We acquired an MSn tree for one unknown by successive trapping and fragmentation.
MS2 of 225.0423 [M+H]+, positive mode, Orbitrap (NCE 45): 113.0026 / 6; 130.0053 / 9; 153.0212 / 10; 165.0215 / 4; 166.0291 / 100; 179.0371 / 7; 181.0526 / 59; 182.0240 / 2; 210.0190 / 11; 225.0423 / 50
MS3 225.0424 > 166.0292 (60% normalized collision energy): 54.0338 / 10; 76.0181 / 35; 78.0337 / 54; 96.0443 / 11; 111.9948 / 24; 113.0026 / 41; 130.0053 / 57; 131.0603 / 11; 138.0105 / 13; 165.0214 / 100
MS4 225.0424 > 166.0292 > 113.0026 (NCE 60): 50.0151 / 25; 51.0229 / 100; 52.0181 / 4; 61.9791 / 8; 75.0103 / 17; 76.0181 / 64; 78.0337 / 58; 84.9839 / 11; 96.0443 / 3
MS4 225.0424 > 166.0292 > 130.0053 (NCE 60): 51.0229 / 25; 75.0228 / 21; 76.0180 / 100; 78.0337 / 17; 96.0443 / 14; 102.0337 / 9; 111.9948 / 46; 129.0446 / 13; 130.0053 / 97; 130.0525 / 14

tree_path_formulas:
C10H10ClN2O2+ -(C2H3O2)-> C8H7ClN2+ -(C3H3N)-> C5H4ClN+
Which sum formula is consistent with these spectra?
C10H9ClN2O2
Annotated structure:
O=C(O)c1c(CC)nc2ccc(Cl)cn12
